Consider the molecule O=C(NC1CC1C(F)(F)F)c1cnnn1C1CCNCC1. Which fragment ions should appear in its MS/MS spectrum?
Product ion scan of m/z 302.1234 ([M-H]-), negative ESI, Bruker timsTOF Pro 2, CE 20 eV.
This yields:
**intense** 282.117 [C12H14F2N5O-]
**moderate** 123.093	216.125 [C11H14N5-]	262.109 [C12H13FN5O-]
**faint** 130.010	302.123 [C12H15F3N5O-]
Collision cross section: 177.1
